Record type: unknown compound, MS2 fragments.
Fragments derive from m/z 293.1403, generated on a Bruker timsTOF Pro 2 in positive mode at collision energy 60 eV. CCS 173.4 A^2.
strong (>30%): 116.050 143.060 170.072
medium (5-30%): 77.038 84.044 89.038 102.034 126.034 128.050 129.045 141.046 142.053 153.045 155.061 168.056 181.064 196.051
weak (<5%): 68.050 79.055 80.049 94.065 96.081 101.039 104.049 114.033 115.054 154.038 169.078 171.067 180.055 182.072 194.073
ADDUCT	[M+H]+
FORMULA	C17H16N4O
SMILES	N#Cc1cnc2ccccc2c1NC1CC(=O)N(C2CC2)C1
